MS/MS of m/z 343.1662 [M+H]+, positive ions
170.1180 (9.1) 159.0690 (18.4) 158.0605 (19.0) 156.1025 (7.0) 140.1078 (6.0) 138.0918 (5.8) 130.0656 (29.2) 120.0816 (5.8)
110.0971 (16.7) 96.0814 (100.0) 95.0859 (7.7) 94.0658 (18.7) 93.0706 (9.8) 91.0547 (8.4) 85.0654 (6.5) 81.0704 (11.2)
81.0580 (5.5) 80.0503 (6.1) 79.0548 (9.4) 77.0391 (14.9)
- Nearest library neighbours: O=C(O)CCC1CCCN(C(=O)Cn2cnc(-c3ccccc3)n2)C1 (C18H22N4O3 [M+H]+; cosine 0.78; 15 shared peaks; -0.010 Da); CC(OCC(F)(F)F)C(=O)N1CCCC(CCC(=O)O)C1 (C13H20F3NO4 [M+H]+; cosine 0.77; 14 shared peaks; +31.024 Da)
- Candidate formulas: C19H22N2O4 (+2.8 ppm), C10H27N6O3PS (-4.0 ppm), C16H32ClFS2 (-8.4 ppm); 57 CHNOPSFCl formulas within 10 ppm
- Based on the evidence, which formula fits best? C19H22N2O4
- Marker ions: 77.0391 = phenyl
- Molecular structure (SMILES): O=C(O)CC1CCCN(C(=O)Cn2ccc(=O)c3ccccc32)CC1
- Instrument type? Bruker timsTOF Pro 2
- Which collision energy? 60 eV
- Collision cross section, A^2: 178.3
